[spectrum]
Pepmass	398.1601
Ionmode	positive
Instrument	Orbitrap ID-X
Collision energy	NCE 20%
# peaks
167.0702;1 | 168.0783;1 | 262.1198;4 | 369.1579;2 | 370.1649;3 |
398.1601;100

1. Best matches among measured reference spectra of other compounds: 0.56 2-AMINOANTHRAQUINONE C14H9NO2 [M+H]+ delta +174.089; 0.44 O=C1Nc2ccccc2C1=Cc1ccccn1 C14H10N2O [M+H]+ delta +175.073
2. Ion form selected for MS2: [M+H]+
3. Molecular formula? C22H23NO6
4. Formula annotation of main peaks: 370.1649 C21H24NO5+, 262.1198 C15H18O4+
5. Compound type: Benzenoids > Benzene and substituted derivatives > Nitrobenzenes
6. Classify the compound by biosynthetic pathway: Polyketides > Cyclic polyketides
7. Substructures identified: methoxy, nitro, benzene ring
8. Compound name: Aureothin
9. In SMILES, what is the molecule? COc1oc(C2CC(=CC(C)=Cc3ccc([N+](=O)[O-])cc3)CO2)c(C)c(=O)c1C
10. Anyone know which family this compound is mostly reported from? Streptomycetaceae
